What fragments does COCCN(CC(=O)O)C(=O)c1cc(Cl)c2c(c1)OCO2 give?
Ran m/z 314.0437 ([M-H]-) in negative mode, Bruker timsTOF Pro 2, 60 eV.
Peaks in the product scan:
89.0027 (84), 117.0361 (15), 119.0377 (24), 124.9796 (100), 125.9876 (49), 131.0374 (52), 159.0335 (36), 164.9985 (17), 172.0401 (26), 179.9860 (27), 180.0234 (16), 194.0009 (25)
Collision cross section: 177.1
